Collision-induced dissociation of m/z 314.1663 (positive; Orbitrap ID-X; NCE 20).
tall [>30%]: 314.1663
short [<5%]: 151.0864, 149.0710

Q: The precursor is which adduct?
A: [M+H]+
Q: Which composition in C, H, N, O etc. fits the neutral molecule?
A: C18H20FN3O
Q: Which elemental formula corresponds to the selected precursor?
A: C18H21FN3O+
Q: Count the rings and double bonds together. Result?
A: 10
Q: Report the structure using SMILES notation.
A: CN(C)c1ccc(C(=O)N2CCC(c3ccccc3F)C2)cn1
